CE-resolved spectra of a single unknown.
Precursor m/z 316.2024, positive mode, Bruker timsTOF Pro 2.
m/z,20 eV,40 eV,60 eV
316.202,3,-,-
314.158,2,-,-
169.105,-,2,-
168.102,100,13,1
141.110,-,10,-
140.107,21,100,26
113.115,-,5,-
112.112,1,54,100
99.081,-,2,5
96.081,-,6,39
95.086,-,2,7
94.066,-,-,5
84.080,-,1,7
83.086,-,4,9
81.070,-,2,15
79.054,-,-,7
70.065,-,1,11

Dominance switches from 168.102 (C9H14NO2+) to 112.112 (C7H14N+) across the collision energy range.
Adduct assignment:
[M+H]+
Label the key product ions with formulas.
168.102 C9H14NO2+; 140.107 C8H14NO+; 112.112 C7H14N+; 96.081 C6H10N+; 81.070 C6H9+; 70.065 C4H8N+
Molecular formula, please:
C18H25N3O2
Top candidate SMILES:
C1(=O)CCCCCCN1CC(=O)N(Cc1cccnc1)C1CC1
